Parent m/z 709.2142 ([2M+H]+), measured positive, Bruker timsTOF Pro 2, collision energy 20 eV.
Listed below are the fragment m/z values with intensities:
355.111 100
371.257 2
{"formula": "C16H16F2N2O5", "rdbe": "9"}
